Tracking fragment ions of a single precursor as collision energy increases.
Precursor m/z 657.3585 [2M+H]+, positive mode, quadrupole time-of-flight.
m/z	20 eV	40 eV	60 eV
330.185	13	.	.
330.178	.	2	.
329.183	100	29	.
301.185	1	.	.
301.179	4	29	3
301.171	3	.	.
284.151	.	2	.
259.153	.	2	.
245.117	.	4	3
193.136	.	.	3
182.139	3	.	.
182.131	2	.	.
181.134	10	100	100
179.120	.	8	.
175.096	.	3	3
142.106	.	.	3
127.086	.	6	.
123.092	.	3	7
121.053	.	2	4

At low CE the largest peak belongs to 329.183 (C15H21N8O+); by high CE, 181.134 (C10H17N2O+) is largest.
Fragments	329.183 C15H21N8O+, 181.134 C10H17N2O+
Formula	C15H20N8O
Smiles	COCCn1ccnc1C1N(c2nccn3nnnc23)CC1(C)C
Name	2-(3,3-dimethyl-1-{[1,2,3,4]tetrazolo[1,5-a]pyrazin-8-yl}azetidin-2-yl)-1-(2-methoxyethyl)-1H-imidazole
